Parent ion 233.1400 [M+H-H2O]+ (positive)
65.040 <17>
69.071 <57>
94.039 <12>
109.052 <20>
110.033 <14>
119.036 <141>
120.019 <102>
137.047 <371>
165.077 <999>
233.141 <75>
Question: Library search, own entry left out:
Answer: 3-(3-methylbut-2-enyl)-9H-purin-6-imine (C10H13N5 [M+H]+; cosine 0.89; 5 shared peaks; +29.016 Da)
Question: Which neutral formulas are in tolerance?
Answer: C12H18N4O2 (+1.2 ppm), C12H26OS2 (+3.1 ppm), C9H19FN4O3 (-3.3 ppm), C11H22O6 (+6.6 ppm); 7 CHNOPSFCl formulas within 10 ppm
Question: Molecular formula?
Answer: C12H18N4O2
Question: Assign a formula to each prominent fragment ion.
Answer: 165.077 C7H9N4O+, 137.047 C5H5N4O+, 120.019 C5H2N3O+, 119.036 C5H3N4+, 69.071 C5H9+
Question: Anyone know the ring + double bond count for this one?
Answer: 6
Question: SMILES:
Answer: CCn1ncc2c(=O)n(CCC(C)(C)O)cnc21
Question: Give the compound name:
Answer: 1-ethyl-5-(3-hydroxy-3-methylbutyl)-1H,4H,5H-pyrazolo[3,4-d]pyrimidin-4-one
Question: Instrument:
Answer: Bruker timsTOF Pro 2
Question: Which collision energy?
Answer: 20/40/60 eV combined
Question: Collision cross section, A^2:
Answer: 155.6
